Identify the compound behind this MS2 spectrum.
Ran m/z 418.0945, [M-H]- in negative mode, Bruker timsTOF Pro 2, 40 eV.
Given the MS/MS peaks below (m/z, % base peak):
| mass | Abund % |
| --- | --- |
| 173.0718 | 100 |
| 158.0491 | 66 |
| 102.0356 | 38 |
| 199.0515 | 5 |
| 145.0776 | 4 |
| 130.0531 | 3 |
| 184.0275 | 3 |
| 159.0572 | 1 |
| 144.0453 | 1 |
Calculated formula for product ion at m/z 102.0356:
C7H4N-
Precursor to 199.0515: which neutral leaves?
C12H10ClNO
What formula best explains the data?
C23H18ClN3O3
Unsaturation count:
16
Please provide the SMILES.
Cn1nc(CC(=O)Nc2ccc(Oc3ccccc3Cl)cc2)c2ccccc2c1=O
